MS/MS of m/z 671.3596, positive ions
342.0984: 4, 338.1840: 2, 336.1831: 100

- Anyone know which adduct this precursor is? [2M+H]+
- Molecular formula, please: C16H22FN5O2
- Peak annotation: 336.1831 C16H23FN5O2+
- Instrument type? Bruker timsTOF Pro 2
- CE: 20 eV
- CCS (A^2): 248.3
